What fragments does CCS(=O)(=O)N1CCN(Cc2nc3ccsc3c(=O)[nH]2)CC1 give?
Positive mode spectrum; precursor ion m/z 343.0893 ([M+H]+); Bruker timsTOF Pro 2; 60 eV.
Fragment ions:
abundant, above 30% of base peak: 83.0614 [C4H7N2+] 97.0772 [C5H9N2+] 126.0015 135.0023 [C6H3N2S+] 165.0124 [C7H5N2OS+] 166.0203 [C7H6N2OS+] 191.0856 [C7H15N2O2S+]
less abundant, 5-30%: 68.0508 [C4H6N+] 70.0664 [C4H8N+] 99.0924 [C5H11N2+] 124.9935 135.9859 [C6H2NOS+] 138.0015 138.0249 [C6H6N2S+] 153.0121 [C6H5N2OS+] 192.0244 194.0392 [C8H8N3OS+] 208.0545 [C9H10N3OS+]
